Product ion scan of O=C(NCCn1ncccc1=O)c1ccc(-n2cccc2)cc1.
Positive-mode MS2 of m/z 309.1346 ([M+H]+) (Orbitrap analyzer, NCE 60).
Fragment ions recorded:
tall, over 30%: m/z 170.060 [C11H8NO+], 142.065 [C10H8N+], 115.054
short, up to 5%: m/z 213.103 [C13H13N2O+], 160.076, 146.060 [C9H8NO+], 141.057 [C10H7N+], 123.055 [C6H7N2O+], 118.065 [C8H8N+]
